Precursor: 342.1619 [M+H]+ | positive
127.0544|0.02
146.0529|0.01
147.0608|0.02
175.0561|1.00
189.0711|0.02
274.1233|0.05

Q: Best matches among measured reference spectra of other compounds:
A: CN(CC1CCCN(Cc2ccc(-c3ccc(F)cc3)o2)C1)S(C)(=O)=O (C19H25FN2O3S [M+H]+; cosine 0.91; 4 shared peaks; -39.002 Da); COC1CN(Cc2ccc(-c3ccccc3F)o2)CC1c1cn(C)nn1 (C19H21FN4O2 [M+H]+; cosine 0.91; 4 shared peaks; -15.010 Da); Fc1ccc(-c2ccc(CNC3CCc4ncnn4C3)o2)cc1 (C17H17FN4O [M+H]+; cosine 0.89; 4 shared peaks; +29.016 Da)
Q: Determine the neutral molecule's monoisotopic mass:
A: 341.1540
Q: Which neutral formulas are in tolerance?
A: C12H20FN9S (-0.1 ppm), C14H23F4N3S (-0.8 ppm), C19H20FN3O2 (+2.0 ppm); 47 CHNOPSFCl formulas within 10 ppm
Q: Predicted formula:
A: C19H20FN3O2
Q: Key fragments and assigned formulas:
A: 274.1233 C16H17FNO2+, 175.0561 C11H8FO+
Q: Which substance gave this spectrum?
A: 3-[5-(2-fluorophenyl)furan-2-yl]-N-[3-(1H-imidazol-1-yl)propyl]propanamide
Q: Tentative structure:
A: O=C(CCc1ccc(-c2ccccc2F)o1)NCCCn1ccnc1
Q: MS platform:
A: Bruker timsTOF Pro 2
Q: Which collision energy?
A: 40 eV
Q: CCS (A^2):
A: 173.2
